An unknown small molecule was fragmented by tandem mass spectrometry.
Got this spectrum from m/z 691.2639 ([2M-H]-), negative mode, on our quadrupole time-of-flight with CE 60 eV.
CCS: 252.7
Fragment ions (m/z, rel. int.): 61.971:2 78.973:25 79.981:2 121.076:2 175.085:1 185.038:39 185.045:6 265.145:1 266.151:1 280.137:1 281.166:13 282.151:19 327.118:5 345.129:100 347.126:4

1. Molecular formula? C18H22N2O3S
2. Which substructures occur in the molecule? amide, sulfonamide, benzene ring
3. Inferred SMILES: O=C(Nc1cccc(CS(N)(=O)=O)c1)C(C)Cc1ccc(C)cc1
4. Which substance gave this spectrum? 2-methyl-3-(4-methylphenyl)-N-[3-(sulfamoylmethyl)phenyl]propanamide
